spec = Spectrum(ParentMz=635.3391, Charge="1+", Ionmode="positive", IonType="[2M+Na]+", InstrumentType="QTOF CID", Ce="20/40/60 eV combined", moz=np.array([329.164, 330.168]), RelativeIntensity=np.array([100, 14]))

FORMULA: C17H23FN2O2
